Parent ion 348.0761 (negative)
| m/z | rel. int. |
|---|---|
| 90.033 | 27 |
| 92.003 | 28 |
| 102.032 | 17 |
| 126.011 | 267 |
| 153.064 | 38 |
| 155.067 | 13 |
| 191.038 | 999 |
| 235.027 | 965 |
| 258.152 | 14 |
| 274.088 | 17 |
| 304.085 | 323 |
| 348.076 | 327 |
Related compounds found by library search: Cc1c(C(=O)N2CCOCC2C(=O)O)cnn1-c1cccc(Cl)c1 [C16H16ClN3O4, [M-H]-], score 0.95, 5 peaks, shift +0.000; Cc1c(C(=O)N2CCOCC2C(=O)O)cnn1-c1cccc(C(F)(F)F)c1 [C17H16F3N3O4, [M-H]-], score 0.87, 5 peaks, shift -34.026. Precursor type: [M-H]-. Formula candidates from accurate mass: C16H16ClN3O4 (+1.3 ppm), C10H8F5N9 (+3.1 ppm), C11H17Cl2N7O2 (+3.7 ppm), C14H20FNO4S2 (+4.6 ppm), C11H18F3NO6S (+7.7 ppm); 98 CHNOPSFCl formulas within 10 ppm. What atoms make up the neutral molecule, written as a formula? C16H16ClN3O4. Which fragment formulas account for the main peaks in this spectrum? 304.085 C15H15ClN3O2-, 191.038 C10H8ClN2-. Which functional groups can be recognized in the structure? carboxylic acid, amide, benzene ring, morpholine, pyrazole, aryl chloride. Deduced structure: Cc1c(C(=O)N2CCOCC2C(=O)O)cnn1-c1ccccc1Cl. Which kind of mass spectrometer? Bruker timsTOF Pro 2. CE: 20/40/60 eV combined. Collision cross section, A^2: 186.7.
